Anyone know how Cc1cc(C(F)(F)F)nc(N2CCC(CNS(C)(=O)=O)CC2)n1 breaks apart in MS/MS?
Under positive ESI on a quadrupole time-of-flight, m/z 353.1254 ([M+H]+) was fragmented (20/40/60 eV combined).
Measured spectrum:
{143.042, 5}, {170.053, 5}, {190.059, 39}, {204.075, 34}, {216.075, 6}, {230.090, 7}, {258.122, 21}, {353.126, 100}
